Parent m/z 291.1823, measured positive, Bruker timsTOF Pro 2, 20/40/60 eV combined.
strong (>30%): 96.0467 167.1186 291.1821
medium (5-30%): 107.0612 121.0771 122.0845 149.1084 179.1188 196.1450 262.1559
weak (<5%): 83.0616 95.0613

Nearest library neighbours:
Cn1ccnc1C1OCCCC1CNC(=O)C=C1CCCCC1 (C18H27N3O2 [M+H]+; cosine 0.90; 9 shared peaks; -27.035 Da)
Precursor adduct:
[M+H]+
Q: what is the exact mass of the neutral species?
290.1743
Empirical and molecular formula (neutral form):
C15H22N4O2
Give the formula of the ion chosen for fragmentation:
C15H23N4O2+
Key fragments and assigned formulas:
179.1188 C10H15N2O+; 167.1186 C9H15N2O+; 96.0467 C5H6NO+
Candidate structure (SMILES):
Cc1ncc(CNCC2CCCOC2c2nccn2C)o1
